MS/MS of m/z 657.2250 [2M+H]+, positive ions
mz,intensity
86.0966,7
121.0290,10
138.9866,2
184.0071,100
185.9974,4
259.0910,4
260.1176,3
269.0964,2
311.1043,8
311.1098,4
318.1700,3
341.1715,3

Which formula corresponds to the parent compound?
C14H20N2O5S
Key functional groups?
carboxylic acid; amide; sulfonamide; benzene ring
Annotated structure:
O=S(N)(=O)c1ccc(C(=O)N(CCC(=O)O)CC(C)C)cc1
Which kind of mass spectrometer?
Bruker timsTOF Pro 2
Energy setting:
60 eV
CCS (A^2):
240.6
